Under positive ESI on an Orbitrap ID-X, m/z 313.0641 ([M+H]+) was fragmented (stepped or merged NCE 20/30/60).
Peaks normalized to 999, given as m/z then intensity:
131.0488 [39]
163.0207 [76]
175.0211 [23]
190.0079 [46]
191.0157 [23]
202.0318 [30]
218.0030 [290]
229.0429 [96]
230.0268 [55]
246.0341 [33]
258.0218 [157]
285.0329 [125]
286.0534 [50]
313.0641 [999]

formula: C16H12N2O3S
groups: nitrile; benzene ring; thiazole
smiles: CCOc1ccc2cc(-c3csc(CC#N)n3)c(=O)oc2c1
